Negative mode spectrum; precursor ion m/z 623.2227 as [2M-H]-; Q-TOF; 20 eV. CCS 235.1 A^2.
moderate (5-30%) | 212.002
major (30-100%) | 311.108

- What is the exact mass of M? 312.1144
- Formula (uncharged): C14H20N2O4S
- Precursor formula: C28H39N4O8S2-
- MS2 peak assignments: 212.002 C8H6NO4S-
- Structure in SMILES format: CCN(CC1CC1)S(=O)(=O)NCc1cccc(C(=O)O)c1
